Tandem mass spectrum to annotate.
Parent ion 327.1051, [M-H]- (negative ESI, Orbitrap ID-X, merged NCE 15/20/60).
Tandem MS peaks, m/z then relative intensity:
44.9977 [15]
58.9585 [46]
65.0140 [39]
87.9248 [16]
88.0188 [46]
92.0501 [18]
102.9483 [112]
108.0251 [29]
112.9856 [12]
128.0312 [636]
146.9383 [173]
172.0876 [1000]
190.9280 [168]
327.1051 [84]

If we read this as [M-H]-, the neutral should be 327.1051 + 1.0073 = 328.1124 Da.
Of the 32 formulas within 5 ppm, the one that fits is C17H14F2N4O (-3.6 ppm, RDBE 12).
Fragment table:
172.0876 C10H10N3-, loss of C7H3F2NO
128.0312 C6H4F2N-, loss of C11H9N3O
88.0188 C6H2N-, loss of C11H11F2N3O
Best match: Cc1cc(NC(=O)Nc2ccc(F)c(F)c2)n(-c2ccccc2)n1 [C17H14F2N4O]
Which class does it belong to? Azoles / Pyrazoles
